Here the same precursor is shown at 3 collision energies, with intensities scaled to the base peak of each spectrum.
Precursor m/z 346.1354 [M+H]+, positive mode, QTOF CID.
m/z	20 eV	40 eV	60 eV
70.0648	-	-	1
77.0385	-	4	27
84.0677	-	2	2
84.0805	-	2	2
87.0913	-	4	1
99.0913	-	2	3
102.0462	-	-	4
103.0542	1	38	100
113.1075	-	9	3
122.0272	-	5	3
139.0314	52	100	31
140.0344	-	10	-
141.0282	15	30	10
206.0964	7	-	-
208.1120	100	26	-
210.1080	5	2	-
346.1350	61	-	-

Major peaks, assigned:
139.0314 C8H8Cl+; 103.0542 C8H7+; 77.0385 C6H5+
What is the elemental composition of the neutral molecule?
C15H24ClN3O2S
Please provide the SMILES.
CC(c1ccc(Cl)cc1)N1CCN(CCNS(C)(=O)=O)CC1
